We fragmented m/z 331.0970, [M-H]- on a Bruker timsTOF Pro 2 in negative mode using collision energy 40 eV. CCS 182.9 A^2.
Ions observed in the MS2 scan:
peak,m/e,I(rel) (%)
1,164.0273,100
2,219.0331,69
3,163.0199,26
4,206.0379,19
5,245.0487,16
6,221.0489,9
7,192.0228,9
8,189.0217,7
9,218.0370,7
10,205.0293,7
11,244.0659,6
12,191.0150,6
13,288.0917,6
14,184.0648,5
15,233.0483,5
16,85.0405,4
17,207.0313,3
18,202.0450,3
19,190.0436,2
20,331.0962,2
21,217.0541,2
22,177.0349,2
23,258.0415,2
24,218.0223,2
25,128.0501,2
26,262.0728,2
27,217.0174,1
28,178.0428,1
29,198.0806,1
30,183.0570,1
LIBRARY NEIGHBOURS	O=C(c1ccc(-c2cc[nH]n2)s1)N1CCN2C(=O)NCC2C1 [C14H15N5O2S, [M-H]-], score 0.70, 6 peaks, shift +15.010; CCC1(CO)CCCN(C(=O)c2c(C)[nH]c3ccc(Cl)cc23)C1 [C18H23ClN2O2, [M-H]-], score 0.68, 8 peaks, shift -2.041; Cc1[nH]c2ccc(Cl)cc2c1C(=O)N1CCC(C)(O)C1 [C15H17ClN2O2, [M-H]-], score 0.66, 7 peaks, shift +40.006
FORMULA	C16H17ClN4O2
FRAGMENTS	219.0331 C11H8ClN2O-; 206.0379 C11H9ClNO-; 164.0273 C9H7ClN-
SMILES	Cc1cc(Cl)cc2cc(C(=O)N3CC(N4CCNC4=O)C3)[nH]c12
